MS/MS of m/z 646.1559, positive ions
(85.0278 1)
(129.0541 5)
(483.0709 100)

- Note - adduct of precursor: [M+NH4]+
- Exact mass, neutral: 628.1217
- Possible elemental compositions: C25H31Cl2F4N4O2PS (+0.4 ppm), C33H24O13 (+0.6 ppm), C25H16F4N10O6 (+4.8 ppm); 596 CHNOPSFCl formulas within 5 ppm
- Best-fit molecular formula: C33H24O13
- Predicted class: Coumarin glycosides
- Tentative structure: CC1OC(Oc2ccc3ccc(=O)oc3c2-c2c(O)ccc3cc(Oc4ccc5ccc(=O)oc5c4)c(=O)oc23)C(O)C(O)C1O
- Name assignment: Edgeworoside A
- Which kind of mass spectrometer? Orbitrap ID-X
- Which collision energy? NCE 15
